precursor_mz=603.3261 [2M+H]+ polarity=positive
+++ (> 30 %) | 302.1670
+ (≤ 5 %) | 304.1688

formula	C17H20FN3O
instrument	Bruker timsTOF Pro 2
collision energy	20 eV
ccs	264.7
